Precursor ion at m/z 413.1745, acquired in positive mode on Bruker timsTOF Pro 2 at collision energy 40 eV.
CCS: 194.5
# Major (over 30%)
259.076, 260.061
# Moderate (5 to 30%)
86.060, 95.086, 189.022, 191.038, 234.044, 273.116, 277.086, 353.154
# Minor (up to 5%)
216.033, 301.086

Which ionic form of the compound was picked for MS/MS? [M+H]+. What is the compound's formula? C22H25ClN4O2. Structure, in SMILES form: CC(=O)N1CCN(C(=O)c2ccnc(-c3ccc(Cl)cc3)n2)CC12CCCCC2.
